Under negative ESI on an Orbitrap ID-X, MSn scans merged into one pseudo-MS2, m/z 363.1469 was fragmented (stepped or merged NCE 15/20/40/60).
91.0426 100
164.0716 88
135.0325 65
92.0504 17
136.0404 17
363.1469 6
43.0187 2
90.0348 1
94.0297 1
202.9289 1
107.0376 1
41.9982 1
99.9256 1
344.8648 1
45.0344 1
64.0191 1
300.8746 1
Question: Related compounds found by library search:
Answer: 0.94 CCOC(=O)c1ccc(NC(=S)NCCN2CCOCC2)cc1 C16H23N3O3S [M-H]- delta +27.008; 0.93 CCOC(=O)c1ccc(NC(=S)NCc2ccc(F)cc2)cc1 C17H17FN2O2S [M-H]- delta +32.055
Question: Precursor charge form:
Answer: [M-H]-
Question: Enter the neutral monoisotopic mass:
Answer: 364.1535
Question: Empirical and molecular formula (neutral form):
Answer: C20H20N4O3
Question: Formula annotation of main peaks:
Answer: 164.0716 C9H10NO2-, 135.0325 C7H5NO2-, 91.0426 C6H5N-
Question: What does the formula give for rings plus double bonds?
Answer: 13
Question: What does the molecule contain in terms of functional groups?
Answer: ester; urea; benzene ring; pyrazole
Question: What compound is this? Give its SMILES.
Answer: CCOC(=O)c1ccc(NC(=O)NCc2ccc(-n3cccn3)cc2)cc1
